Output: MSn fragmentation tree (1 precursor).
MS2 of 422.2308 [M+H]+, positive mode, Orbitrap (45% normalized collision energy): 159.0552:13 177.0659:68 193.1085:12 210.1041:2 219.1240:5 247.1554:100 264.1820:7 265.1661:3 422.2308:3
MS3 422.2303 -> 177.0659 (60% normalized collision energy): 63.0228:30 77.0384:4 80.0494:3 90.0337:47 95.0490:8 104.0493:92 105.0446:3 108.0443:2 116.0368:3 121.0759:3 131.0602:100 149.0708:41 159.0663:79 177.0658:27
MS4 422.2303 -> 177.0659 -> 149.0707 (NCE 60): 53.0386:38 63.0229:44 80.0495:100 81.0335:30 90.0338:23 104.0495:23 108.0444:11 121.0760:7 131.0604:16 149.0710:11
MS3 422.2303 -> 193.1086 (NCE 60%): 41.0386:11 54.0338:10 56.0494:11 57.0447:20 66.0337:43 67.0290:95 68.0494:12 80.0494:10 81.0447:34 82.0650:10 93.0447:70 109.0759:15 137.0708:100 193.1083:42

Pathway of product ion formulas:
C22H28N7O2+ -(C13H15N3O)-> C9H13N4O+
Formula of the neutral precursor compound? C22H27N7O2. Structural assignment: Cc1nc2c(C(=O)NC3CCCN(c4cc(N5CCOCC5)ncn4)C3)cccc2[nH]1.
